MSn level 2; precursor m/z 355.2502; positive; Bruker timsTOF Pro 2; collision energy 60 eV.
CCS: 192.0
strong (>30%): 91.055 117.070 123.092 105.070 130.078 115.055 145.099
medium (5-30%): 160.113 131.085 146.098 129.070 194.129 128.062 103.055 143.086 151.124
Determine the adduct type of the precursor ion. [M+H]+. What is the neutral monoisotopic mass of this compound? 354.2420. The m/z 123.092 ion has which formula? C7H11N2+. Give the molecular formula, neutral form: C21H30N4O. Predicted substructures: urea; benzene ring; pyrrolidine; pyrazole. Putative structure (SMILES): Cc1nn(C)c(C)c1CCCNC(=O)N1CCC(c2ccccc2)C1C.
